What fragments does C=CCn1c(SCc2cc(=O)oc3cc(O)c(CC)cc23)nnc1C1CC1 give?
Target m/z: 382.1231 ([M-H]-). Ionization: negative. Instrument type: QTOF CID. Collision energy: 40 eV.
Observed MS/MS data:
139.021 (29) 140.029 (12)[C5H6N3S-] 159.045 (8)[C10H7O2-] 173.062 (7)[C11H9O2-] 174.069 (65) 180.060 (29)[C8H10N3S-] 201.056 (12)[C12H9O3-] 202.064 (100) 313.090 (7) 341.085 (7)[C17H15N3O3S-]
